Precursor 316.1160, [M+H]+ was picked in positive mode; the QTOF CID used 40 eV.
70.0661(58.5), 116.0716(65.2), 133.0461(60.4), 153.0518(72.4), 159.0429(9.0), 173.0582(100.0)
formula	C15H16F3NO3
diagnostic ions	70.0661 = pyrrolinium (proline/pyrrolidine immonium)
groups	carboxylic acid, amide, benzene ring, pyrrolidine, trifluoromethyl
smiles	O=C(O)C1CCCN1C(=O)CCc1ccc(C(F)(F)F)cc1
